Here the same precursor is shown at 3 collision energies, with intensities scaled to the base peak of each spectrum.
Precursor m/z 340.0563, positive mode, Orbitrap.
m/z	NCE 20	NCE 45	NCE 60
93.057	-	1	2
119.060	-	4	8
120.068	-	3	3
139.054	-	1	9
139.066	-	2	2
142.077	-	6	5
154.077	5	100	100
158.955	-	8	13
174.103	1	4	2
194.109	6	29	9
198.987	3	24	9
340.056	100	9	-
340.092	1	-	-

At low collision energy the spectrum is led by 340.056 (C13H16BrFN5+); at high energy, 154.077 (C7H9FN3+) takes over.
1. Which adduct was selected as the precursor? [M+H]+
2. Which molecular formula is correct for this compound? C13H15BrFN5
3. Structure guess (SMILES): c1c(Br)cnn1CC1CN(c2ncnc(CC)c2F)C1
